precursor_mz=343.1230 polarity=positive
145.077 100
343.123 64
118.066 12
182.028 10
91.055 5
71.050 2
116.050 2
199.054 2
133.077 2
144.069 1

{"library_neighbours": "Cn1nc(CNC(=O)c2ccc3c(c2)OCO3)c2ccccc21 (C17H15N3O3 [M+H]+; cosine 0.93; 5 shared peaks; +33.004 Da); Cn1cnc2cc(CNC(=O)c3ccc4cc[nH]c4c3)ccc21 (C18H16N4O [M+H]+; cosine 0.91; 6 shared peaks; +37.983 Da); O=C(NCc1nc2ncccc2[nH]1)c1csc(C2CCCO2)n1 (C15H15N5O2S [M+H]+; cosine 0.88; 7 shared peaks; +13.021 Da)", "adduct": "[M+H]+", "formula": "C17H18N4O2S", "fragments": "182.028 C8H8NO2S+; 145.077 C9H9N2+", "name": "N-[(5-methyl-1H-1,3-benzodiazol-2-yl)methyl]-2-(oxolan-2-yl)-1,3-thiazole-4-carboxamide", "smiles": "n1c(C(=O)NCc2nc3cc(C)ccc3[nH]2)csc1C1CCCO1", "instrument": "Bruker timsTOF Pro 2", "collision_energy": "20/40/60 eV combined", "ccs": "188.9"}
